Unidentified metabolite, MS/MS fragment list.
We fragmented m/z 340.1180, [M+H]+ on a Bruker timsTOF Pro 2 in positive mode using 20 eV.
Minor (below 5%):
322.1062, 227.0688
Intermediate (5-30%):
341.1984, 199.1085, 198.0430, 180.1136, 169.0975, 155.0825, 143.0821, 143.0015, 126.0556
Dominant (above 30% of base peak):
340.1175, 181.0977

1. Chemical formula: C14H18ClN5O3
2. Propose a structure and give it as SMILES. C1(=O)CC(C(=O)NC)CN1C1CN(C(=O)c2c(Cl)cnn2C)C1
3. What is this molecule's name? 1-[1-(4-chloro-1-methyl-1H-pyrazole-5-carbonyl)azetidin-3-yl]-N-methyl-5-oxopyrrolidine-3-carboxamide
